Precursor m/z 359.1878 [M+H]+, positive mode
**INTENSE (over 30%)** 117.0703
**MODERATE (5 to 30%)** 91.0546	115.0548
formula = C22H22N4O
precursor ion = C22H23N4O+
fragments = 117.0703 C9H9+; 115.0548 C9H7+; 91.0546 C7H7+
diagnostic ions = 91.0546 = benzyl/tropylium
groups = benzene ring, pyrimidine
smiles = C=Cc1ccc(Cn2c(=O)n3nc(CC(C)C)nc3c3ccccc32)cc1
instrument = Bruker timsTOF Pro 2
collision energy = 40 eV
ccs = 193.3
